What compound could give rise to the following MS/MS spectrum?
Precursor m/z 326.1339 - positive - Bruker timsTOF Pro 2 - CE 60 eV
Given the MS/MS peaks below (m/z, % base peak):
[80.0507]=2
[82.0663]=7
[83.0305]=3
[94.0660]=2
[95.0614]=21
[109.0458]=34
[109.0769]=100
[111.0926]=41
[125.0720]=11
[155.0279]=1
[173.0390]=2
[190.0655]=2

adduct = [M+H]+
formula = C15H20FN3O2S
name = N-[1-(2-fluorophenyl)propan-2-yl]-1,3,5-trimethyl-1H-pyrazole-4-sulfonamide
smiles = Cc1nn(C)c(C)c1S(=O)(=O)NC(C)Cc1ccccc1F
